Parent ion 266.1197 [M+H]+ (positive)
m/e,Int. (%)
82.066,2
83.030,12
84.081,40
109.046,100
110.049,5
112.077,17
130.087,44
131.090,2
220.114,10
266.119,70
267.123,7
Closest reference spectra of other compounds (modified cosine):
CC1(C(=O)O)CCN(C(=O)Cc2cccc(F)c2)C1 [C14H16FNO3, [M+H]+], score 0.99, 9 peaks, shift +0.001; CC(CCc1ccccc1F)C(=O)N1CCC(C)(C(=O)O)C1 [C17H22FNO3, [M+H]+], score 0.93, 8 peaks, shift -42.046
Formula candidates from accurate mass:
C14H16FNO3 (+3.8 ppm), C17H15NO2 (+8.1 ppm), C9H16F5NO2 (+8.7 ppm); 17 CHNOPSFCl formulas within 10 ppm
What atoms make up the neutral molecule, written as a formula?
C14H16FNO3
Write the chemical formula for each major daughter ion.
220.114 C13H15FNO+; 130.087 C6H12NO2+; 112.077 C6H10NO+; 109.046 C7H6F+; 84.081 C5H10N+
Telltale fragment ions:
109.046 = fluorobenzyl
Which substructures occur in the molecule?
carboxylic acid; amide; benzene ring; pyrrolidine; aryl fluoride
Any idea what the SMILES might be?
C(=O)(O)C1(C)CCN(C(=O)Cc2ccc(F)cc2)C1
Instrument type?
Bruker timsTOF Pro 2
Energy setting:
stepped 20/40/60 eV
